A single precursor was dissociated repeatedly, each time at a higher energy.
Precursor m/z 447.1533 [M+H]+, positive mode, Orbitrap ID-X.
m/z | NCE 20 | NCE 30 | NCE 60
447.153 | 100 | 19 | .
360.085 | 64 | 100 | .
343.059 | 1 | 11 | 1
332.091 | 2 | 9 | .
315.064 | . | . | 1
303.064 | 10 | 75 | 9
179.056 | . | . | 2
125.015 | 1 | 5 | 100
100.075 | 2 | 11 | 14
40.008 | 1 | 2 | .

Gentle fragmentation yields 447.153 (C20H24ClN6O4+) as the main ion, while stronger fragmentation makes 125.015 (C7H6Cl+) the main ion.
From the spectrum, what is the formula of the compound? C20H23ClN6O4
Give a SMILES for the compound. NC(=O)Cn1c(CN2CCOCC2)nc2c1c(=O)n(Cc1ccc(Cl)cc1)c(=O)n2C
